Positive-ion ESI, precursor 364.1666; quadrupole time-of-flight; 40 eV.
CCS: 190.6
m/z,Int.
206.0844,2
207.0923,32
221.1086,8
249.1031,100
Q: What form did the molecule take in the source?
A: [M+H]+
Q: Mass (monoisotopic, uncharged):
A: 363.1583
Q: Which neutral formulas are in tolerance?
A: C21H21N3O3 (+2.8 ppm), C13H25F4N3O2S (-2.9 ppm), C11H27F2N5O2S2 (+5.2 ppm), C17H27ClFNO4 (-5.3 ppm); 68 CHNOPSFCl formulas within 10 ppm
Q: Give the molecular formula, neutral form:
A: C21H21N3O3
Q: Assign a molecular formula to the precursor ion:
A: C21H22N3O3+
Q: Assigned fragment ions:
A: 249.1031 C16H13N2O+; 221.1086 C15H13N2+; 207.0923 C14H11N2+
Q: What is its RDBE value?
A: 13
Q: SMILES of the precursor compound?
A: O=C(O)C1CCN(C(=O)CCc2nc3ccccc3n2-c2ccccc2)C1
Q: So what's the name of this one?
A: 1-[3-(1-phenyl-1H-1,3-benzodiazol-2-yl)propanoyl]pyrrolidine-3-carboxylic acid
